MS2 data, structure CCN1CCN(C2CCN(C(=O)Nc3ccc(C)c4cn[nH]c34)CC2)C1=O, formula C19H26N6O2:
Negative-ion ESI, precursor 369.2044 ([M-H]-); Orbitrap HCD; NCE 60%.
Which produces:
strong [above 30% of base peak]	172.051 [C9H6N3O-]
medium [5-30%]	41.998 [CNO-] / 171.043
weak [below 5%]	117.045 [C7H5N2-] / 129.045 [C8H5N2-] / 136.087 [C7H10N3-] / 137.091 / 145.040 [C8H5N2O-] / 157.028
